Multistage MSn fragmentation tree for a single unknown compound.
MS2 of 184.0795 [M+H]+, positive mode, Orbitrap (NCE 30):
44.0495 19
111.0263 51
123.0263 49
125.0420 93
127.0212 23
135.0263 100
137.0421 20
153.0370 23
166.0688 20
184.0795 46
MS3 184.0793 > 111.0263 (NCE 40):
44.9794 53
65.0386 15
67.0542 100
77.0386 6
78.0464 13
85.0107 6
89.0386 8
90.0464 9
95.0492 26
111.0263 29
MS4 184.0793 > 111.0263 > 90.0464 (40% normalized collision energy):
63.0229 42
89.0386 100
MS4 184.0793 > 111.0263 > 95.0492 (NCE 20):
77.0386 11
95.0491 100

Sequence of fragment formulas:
C9H14NOS+ -(C3H7NO)-> C6H7S+
1. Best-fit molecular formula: C9H13NOS
2. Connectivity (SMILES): CNCC1OCCc2ccsc21
3. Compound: Ulotaront
